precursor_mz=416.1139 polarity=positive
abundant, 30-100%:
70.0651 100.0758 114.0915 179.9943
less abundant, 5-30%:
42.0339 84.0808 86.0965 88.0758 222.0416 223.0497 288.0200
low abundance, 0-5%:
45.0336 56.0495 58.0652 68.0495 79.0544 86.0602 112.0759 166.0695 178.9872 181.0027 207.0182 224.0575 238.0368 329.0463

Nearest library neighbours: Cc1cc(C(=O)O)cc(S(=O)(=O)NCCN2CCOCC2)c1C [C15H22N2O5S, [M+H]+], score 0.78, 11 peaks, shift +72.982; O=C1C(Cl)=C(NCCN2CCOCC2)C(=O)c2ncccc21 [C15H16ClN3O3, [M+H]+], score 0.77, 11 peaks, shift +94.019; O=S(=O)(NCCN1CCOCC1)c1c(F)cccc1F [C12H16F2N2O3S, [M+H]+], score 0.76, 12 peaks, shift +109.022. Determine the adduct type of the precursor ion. [M+H]+. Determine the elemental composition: C17H25N3O3S3. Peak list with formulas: 222.0416 C11H12NS2+; 179.9943 C8H6NS2+; 114.0915 C6H12NO+; 100.0758 C5H10NO+; 70.0651 C4H8N+. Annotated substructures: tertiary amine; sulfonamide; morpholine; thiophene; thiazole. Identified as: 4-[4-(2-METHYLPROPYL)-1,3-THIAZOL-2-YL]-N-[2-(MORPHOLIN-4-YL)ETHYL]THIOPHENE-2-SULFONAMIDE. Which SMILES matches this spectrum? CC(C)Cc1csc(-c2csc(S(=O)(=O)NCCN3CCOCC3)c2)n1. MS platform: Orbitrap ID-X. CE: NCE 60.
